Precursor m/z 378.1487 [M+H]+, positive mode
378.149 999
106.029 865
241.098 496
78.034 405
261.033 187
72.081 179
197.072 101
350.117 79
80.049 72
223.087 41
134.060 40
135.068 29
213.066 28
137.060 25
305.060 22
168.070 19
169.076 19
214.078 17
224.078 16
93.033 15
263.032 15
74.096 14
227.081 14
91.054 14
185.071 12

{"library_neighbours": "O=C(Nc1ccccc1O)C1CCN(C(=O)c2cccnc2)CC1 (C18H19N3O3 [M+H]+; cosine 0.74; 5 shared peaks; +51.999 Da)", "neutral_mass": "377.1409", "formula": "C18H23N3O4S", "precursor_ion": "C18H24N3O4S+", "smiles": "c1cc(OCC)c(S(=O)(=O)N(CC)CC)cc1NC(=O)c1cccnc1", "instrument": "Bruker timsTOF Pro 2", "collision_energy": "stepped 20/40/60 eV", "ccs": "184.0"}
